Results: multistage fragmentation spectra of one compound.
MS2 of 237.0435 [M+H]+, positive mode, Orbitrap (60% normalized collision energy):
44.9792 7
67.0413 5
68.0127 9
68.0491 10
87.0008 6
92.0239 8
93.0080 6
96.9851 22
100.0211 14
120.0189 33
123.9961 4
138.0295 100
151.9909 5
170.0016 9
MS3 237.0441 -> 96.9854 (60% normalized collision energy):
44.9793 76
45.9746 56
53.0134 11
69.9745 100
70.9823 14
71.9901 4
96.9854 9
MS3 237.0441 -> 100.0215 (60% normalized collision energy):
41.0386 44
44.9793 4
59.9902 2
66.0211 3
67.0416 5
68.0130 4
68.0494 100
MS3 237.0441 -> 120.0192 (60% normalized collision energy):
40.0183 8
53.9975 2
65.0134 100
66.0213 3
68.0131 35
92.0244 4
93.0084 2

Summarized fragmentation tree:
C9H9N4O2S+ -(C6H8N2O2)-> C3HN2S+
Give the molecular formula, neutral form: C9H8N4O2S. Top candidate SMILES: O=C(O)c1cn(-c2nc(C3CC3)ns2)cn1.
